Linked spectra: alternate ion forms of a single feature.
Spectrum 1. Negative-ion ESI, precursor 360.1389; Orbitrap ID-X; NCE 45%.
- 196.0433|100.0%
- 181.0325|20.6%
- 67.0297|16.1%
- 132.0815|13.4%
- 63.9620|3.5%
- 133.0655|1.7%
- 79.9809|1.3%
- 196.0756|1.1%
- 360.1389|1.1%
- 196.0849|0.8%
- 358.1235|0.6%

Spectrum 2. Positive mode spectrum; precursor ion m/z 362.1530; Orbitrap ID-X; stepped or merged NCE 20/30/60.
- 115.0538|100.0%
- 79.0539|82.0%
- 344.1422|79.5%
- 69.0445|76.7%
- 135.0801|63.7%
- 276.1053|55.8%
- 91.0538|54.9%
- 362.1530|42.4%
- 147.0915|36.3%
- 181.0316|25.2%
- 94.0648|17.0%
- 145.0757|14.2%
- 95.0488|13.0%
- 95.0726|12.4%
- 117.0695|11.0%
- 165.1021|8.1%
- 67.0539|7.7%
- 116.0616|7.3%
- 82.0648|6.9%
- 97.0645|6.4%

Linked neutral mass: 361.1462 from 360.1389 as [M-H]-; 361.1457 from 362.1530 as [M+H]+
{"formula": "C18H23N3O3S", "fragments": "from the [M+H]+ precursor, 344.1422 C18H22N3O2S+; 276.1053 C15H18NO2S+; 115.0538 C9H7+; 79.0539 C6H7+; 69.0445 C3H5N2+", "smiles": "O=S(=O)(NC1CC(Cn2cccn2)CC1O)c1cccc(C2CC2)c1"}
